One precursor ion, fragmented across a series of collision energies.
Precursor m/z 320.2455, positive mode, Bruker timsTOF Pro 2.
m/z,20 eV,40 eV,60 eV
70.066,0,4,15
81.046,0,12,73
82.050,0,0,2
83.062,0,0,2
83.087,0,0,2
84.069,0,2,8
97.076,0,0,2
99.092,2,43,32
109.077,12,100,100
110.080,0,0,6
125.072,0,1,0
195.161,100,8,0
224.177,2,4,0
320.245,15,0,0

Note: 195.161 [C10H19N4+] is the top peak at low CE, replaced by 109.077 [C6H9N2+] once the energy is high.
Adduct:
[M+H]+
Which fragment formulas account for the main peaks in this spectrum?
195.161 C10H19N4+, 109.077 C6H9N2+, 99.092 C5H11N2+, 81.046 C4H5N2+, 70.066 C4H8N+
Formula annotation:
C17H29N5O
Assigned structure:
CCn1ccnc1CN1CCN(C(=O)NC2CCCCC2)CC1
